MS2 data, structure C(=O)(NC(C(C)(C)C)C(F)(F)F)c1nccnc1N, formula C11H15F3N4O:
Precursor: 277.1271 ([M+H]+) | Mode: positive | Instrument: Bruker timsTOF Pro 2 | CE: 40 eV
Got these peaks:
mz: 94.041; y: 1.00
mz: 121.052; y: 0.05
mz: 122.036; y: 0.08; label: C5H4N3O+
